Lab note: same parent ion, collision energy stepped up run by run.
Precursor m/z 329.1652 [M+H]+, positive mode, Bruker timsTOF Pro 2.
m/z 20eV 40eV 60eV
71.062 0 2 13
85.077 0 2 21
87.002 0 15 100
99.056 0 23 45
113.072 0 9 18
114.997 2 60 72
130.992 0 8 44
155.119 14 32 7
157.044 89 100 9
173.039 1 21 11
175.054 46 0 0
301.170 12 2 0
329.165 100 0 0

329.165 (C14H25N4O3S+) rules the low-energy spectrum, and 87.002 (C2H3N2S+) rules the high-energy one.
- Fragment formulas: 301.170 C13H25N4O2S+, 157.044 C6H9N2OS+, 155.119 C8H15N2O+, 130.992 C3H3N2O2S+, 114.997 C3H3N2OS+, 113.072 C5H9N2O+, 99.056 C4H7N2O+, 87.002 C2H3N2S+
- Provide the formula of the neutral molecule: C14H24N4O3S
- Best-matching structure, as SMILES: C1(=O)CN(S(=O)(=O)c2cn(C(C)C)cn2)CCN1CC(C)C
